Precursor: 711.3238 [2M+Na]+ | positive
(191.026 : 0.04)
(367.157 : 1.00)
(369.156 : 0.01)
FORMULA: C18H24N4OS
FRAGMENTS: 367.157 C18H24N4NaOS+, 191.026 C7H8N2NaOS+
SMILES: Cc1cnc(CCNC(=O)N2CCN(c3ccccc3C)CC2)s1
INSTRUMENT: Bruker timsTOF Pro 2
COLLISION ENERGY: stepped 20/40/60 eV
CCS: 271.9
